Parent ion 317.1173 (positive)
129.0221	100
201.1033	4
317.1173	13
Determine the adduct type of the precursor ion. [M+H]+. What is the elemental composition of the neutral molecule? C16H17ClN4O. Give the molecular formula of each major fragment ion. 129.0221 C5H6ClN2+. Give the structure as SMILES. Cn1ncc(Cl)c1CN1CCOC(c2cccc(C#N)c2)C1. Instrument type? Bruker timsTOF Pro 2. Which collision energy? 20 eV. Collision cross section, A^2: 179.0.
